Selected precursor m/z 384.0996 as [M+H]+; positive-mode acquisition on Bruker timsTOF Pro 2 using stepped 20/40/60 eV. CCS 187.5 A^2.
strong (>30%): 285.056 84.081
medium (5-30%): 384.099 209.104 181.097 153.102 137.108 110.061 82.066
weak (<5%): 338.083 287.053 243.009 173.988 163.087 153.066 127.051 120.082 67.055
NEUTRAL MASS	383.0916
FORMULA	C16H19Cl2N5O2
FRAGMENTS	285.056 C13H15Cl2N2O+; 209.104 C9H13N4O2+; 84.081 C5H10N+
DIAGNOSTIC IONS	84.081 = tetrahydropyridinium (piperidine type)
NAME	N-(2,5-dichloro-4-methylphenyl)-3-[4-(hydroxymethyl)-1H-1,2,3-triazol-1-yl]piperidine-1-carboxamide
SMILES	Cc1cc(Cl)c(NC(=O)N2CCCC(n3cc(CO)nn3)C2)cc1Cl
